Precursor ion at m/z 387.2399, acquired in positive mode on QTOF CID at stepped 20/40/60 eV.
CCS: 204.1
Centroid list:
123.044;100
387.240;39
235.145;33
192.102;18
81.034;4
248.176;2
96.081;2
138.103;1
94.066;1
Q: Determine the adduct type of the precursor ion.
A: [M+H]+
Q: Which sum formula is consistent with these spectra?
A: C21H30N4O3
Q: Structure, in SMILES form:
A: Cc1cc(C(=O)NC2CCN(Cc3noc(C4CCCCC4)n3)CC2)c(C)o1
Q: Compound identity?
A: N-{1-[(5-cyclohexyl-1,2,4-oxadiazol-3-yl)methyl]piperidin-4-yl}-2,5-dimethylfuran-3-carboxamide
